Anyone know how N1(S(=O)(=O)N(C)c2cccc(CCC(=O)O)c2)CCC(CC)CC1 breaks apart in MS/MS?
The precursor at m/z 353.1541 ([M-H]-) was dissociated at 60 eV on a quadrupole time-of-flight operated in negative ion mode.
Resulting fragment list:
TALL (>30%): 105.0595 [C7H7N-] / 132.0814 [C9H10N-] / 134.0977 [C9H12N-] | MEDIUM (5-30%): 63.9626 [O2S-] | SHORT (<5%): 64.9705 [HO2S-] / 92.9881 [CH3NO2S-] / 176.0744 [C7H14NO2S-] / 205.1015 [C8H17N2O2S-]
Ion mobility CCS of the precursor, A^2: 178.7
